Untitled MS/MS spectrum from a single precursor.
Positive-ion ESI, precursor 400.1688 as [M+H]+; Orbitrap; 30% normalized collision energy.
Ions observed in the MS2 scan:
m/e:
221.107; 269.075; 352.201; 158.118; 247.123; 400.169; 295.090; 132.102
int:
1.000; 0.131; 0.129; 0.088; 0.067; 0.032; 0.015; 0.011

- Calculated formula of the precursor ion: C21H26N3O3S+
- formula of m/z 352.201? C21H26N3O2+
- Suggest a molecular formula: C21H25N3O3S
- Can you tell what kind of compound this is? Organoheterocyclic compounds / Benzothiazepines
- Compound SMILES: c1ccc2c(c1)N=C(N1CCN(CCOCCO)CC1)c1ccccc1[S+]2[O-]
- Name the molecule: Quetiapine Sulfoxide
